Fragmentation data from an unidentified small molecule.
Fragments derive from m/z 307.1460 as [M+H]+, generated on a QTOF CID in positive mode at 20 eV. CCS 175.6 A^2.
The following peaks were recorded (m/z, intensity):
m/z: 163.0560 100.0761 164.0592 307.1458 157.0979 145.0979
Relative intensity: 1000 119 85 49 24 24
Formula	C16H19FN2O3
Groups	amide; methoxy; secondary amine; benzene ring; pyrrolidine; furan; aryl fluoride
Smiles	COC1CNC(C(=O)NCc2oc3ccc(F)cc3c2C)C1
